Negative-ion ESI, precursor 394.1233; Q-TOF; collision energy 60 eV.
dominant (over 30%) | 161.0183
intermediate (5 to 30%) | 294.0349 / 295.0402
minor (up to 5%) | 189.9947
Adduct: [M-H]-
Formula: C21H21N3O3S
Smiles: c1nc(-c2ccncc2)sc1C(=O)Nc1ccc(OCC2CCOCC2)cc1
